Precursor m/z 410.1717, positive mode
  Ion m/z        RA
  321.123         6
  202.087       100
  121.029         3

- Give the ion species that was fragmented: [M+H]+
- Possible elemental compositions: C10H26F2N7O6P (-1.5 ppm), C22H23N3O5 (+1.6 ppm), C18H30F2NO3PS (-1.9 ppm), C17H29F2N3O2S2 (-6.1 ppm), C15H28FN5O3S2 (+6.5 ppm); 133 CHNOPSFCl formulas within 10 ppm
- Which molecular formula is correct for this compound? C22H23N3O5
- Structure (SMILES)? COC(=O)CNC(=O)c1ccc(NC(=O)c2ccc(N3CCCCC3=O)cc2)cc1
- Which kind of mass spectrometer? Bruker timsTOF Pro 2
- CE: 40 eV
- Collision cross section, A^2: 197.3
